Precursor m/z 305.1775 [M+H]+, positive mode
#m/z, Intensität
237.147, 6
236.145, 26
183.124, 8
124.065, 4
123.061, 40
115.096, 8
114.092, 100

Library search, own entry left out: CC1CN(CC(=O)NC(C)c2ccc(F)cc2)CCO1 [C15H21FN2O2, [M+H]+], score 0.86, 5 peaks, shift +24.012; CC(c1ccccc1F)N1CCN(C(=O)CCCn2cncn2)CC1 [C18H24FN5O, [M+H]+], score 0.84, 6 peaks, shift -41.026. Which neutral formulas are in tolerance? C8H23ClF2N8 (0.0 ppm), C16H21FN4O (+0.9 ppm), C9H18F2N10 (+6.0 ppm), C18H24O4 (+9.1 ppm), C16H26F2OS (+9.8 ppm); 18 CHNOPSFCl formulas within 10 ppm. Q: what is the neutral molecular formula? C16H21FN4O. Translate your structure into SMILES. c1cc(F)ccc1C(C)N(CC)C(=O)CCCn1cncn1. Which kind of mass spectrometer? Bruker timsTOF Pro 2. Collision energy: 20 eV. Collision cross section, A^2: 170.5.
